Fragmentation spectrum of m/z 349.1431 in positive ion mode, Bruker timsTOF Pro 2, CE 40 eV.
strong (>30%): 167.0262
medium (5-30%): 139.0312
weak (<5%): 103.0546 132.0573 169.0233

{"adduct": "[M+H]+", "candidate_formulas": "C17H21ClN4O2 (+1.5 ppm), C9H25ClN6O4S (+3.4 ppm), C23H16N4 (-4.8 ppm), C16H25ClO6 (+5.3 ppm); 82 CHNOPSFCl formulas within 10 ppm", "formula": "C17H21ClN4O2", "groups": "alcohol, tertiary amine, benzene ring, piperidine, aryl chloride", "smiles": "OC1(Cn2ccnn2)CCCN(Cc2cc(Cl)cc3c2OCC3)C1"}
